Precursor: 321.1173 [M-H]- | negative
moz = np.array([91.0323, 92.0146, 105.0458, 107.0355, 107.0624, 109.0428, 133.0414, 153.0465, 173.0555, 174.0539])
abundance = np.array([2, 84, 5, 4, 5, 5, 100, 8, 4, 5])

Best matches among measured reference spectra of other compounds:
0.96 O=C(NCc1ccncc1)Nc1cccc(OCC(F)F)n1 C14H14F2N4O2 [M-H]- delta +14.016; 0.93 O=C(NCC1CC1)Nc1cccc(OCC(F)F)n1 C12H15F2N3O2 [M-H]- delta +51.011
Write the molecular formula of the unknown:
C15H16F2N4O2
Best-matching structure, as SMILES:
Cc1cccc(CNC(=O)Nc2cccc(OCC(F)F)n2)n1
Instrument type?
Bruker timsTOF Pro 2
CE:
40 eV
Collision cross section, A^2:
180.2
